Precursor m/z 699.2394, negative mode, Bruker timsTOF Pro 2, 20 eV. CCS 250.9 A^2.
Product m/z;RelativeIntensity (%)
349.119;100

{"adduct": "[2M-H]-", "neutral_mass": "350.1242", "formula": "C18H17F3N2O2"}
